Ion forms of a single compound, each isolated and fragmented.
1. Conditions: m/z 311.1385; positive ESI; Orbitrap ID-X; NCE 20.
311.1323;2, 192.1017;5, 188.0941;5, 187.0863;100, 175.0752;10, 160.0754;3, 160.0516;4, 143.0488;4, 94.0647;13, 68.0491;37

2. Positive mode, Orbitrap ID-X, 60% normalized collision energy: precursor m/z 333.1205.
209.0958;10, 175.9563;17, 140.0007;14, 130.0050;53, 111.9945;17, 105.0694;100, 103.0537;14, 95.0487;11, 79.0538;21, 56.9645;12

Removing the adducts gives 310.1312 from 311.1385 as [M+H]+, 310.1313 from 333.1205 as [M+Na]+.
Give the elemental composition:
C18H18N2O3
Which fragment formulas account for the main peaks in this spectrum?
from the [M+H]+ precursor, 192.1017 C11H14NO2+, 187.0863 C11H11N2O+, 175.0752 C11H11O2+, 94.0647 C6H8N+, 68.0491 C4H6N+
SMILES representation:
COc1ccccc1OCC#CCNC(=O)Nc1ccccc1
